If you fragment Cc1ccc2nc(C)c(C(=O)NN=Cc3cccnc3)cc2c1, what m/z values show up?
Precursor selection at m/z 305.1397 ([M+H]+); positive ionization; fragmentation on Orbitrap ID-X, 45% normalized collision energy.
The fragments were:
strong (>30%): 144.0806 [C10H10N+] 156.0806 [C11H10N+] 157.0885 [C11H11N+] 158.0963 [C11H12N+] 184.0757 [C12H10NO+] 199.0866 [C12H11N2O+]
medium (5-30%): 171.0917 [C11H11N2+] 201.1022 [C12H13N2O+]
